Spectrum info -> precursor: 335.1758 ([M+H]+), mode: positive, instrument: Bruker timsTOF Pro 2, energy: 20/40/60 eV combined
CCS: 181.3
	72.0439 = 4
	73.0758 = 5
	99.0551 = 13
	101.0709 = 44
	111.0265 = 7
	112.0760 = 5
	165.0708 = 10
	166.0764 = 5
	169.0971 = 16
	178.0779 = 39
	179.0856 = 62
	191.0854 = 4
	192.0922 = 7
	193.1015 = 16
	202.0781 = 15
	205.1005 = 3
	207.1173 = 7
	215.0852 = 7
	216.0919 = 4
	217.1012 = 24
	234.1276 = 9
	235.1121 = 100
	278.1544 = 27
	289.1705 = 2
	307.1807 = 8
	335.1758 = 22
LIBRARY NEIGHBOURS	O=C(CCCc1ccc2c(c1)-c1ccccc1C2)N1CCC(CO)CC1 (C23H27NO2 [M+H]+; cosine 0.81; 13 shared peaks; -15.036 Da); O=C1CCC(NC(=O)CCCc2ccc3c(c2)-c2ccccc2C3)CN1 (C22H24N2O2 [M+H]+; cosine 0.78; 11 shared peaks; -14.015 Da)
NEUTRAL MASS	334.1681
CANDIDATE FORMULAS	C21H22N2O2 (+1.2 ppm), C11H23FN8OS (-4.3 ppm), C15H24F2N2O4 (-5.7 ppm); 40 CHNOPSFCl formulas within 10 ppm
FORMULA	C21H22N2O2
GROUPS	amide; lactam; benzene ring; piperazine
SMILES	O=C1CN(C(=O)CCCc2ccc3c(c2)-c2ccccc2C3)CCN1
NAME	4-[4-(9H-fluoren-3-yl)butanoyl]piperazin-2-one
